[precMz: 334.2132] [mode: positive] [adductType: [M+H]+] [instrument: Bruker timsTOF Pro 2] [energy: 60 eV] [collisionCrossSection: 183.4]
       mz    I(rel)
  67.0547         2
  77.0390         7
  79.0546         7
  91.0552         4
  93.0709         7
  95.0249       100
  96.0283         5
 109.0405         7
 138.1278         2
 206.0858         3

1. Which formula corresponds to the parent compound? C18H27N3O3
2. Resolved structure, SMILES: O=C(c1ccnn1C1CCOCC1)N1CCC(O)(C2CCC2)CC1
3. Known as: 4-cyclobutyl-1-[1-(oxan-4-yl)-1H-pyrazole-5-carbonyl]piperidin-4-ol
